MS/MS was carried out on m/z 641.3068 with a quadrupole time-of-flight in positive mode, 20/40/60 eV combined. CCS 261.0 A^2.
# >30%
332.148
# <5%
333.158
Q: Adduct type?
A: [2M+Na]+
Q: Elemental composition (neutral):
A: C17H19N5O
Q: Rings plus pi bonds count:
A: 11
